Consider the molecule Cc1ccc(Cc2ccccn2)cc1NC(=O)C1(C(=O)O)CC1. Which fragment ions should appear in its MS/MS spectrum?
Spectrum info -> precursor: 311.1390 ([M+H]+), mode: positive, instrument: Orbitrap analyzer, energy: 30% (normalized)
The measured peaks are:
STRONG (over 30%) at m/z 199.123	267.150.
MEDIUM (5 to 30%) at m/z 249.139	293.129	311.140.
WEAK (up to 5%) at m/z 69.033	113.023	182.097.
